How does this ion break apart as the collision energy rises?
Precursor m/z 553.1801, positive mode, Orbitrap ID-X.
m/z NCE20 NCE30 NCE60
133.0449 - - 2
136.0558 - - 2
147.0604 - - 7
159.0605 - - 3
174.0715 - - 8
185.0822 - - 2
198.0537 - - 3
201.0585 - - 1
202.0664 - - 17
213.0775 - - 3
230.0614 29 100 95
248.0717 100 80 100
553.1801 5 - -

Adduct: [M+H]+
Formula: C30H22F2N6O3
Smiles: Cc1ccc(C(=O)Nc2ccc(Oc3cc4cnn(C)c4cc3-c3cn[nH]c3)c(F)c2)c(=O)n1-c1ccc(F)cc1
Name: Merestinib
